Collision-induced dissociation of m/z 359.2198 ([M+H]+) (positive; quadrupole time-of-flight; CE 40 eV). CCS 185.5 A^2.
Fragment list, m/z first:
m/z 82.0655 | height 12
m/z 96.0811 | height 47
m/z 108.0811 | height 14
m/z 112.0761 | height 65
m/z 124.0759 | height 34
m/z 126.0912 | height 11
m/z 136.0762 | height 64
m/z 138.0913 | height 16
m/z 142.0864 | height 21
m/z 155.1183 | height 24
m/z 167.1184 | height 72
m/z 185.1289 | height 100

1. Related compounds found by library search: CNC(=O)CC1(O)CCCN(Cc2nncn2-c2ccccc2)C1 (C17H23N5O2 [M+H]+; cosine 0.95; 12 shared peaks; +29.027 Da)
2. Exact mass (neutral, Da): 358.2117
3. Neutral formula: C18H26N6O2
4. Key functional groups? amide, alcohol, tertiary amine, benzene ring, piperidine
5. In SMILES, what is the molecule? CNC(=O)CC1(O)CCCN(Cc2nnnn2-c2c(C)cccc2C)C1
